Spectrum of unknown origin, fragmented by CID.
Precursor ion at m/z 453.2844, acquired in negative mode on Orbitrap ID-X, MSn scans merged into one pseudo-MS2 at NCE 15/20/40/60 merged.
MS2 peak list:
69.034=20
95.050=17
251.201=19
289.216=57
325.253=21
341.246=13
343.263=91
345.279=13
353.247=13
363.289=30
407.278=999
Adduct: [M+HCOO]-
Formula: C24H40O5
Smiles: CC(CCC(=O)O)C1CCC2C3C(O)CC4CC(O)CCC4(C)C3CC(O)C12C
Reported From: Homo sapiens, Caenorhabditis elegans
